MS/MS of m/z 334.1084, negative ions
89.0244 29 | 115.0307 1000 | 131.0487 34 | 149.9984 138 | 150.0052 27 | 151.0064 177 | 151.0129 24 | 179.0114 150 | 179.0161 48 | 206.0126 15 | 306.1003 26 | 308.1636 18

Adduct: [M-H]-
Neutral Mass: 335.1149
Formula: C15H18ClN5O2
Smiles: CC1(C)CCC(CNC(=O)c2ccc(-n3cnnn3)cc2Cl)O1
Instrument: Bruker timsTOF Pro 2
Collision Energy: 40 eV
Ccs: 184.4
